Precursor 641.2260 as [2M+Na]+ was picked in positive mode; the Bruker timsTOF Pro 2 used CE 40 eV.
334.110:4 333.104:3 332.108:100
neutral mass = 309.1188
formula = C13H18F3NO4
